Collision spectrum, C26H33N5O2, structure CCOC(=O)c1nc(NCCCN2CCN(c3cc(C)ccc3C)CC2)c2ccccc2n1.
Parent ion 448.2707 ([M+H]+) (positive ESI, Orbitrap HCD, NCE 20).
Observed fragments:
# m/z	RA	ion
229.1703	3	C15H21N2+
231.1859	4	C15H23N2+
258.1238	39	C14H16N3O2+
448.2707	100	C26H34N5O2+
